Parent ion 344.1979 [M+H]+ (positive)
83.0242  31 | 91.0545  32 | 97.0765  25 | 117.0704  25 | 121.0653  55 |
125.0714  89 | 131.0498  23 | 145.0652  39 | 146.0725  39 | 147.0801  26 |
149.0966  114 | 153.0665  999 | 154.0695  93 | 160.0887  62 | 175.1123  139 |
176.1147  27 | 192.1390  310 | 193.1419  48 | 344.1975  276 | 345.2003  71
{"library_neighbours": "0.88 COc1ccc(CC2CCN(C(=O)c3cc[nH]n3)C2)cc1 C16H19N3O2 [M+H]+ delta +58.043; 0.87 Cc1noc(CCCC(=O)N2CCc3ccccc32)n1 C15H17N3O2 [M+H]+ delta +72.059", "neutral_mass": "343.1896", "candidate_formulas": "C9H26FN9O2S (-2.3 ppm), C19H25N3O3 (+3.0 ppm), C24H25NO (-8.7 ppm), C12H30FN5OS2 (+8.9 ppm); 39 CHNOPSFCl formulas within 10 ppm", "formula": "C19H25N3O3", "fragments": "192.1390 C12H18NO+, 175.1123 C12H15O+, 153.0665 C7H9N2O2+, 149.0966 C10H13O+, 125.0714 C6H9N2O+", "groups": "amide; methoxy; benzene ring", "name": "1-(6-methoxy-1,3-dimethyl-1,2,3,4-tetrahydroisoquinolin-2-yl)-4-(3-methyl-1,2,4-oxadiazol-5-yl)butan-1-one", "smiles": "COc1ccc2c(c1)CC(C)N(C(=O)CCCc1nc(C)no1)C2C", "instrument": "Bruker timsTOF Pro 2", "collision_energy": "stepped 20/40/60 eV", "ccs": "185.9"}
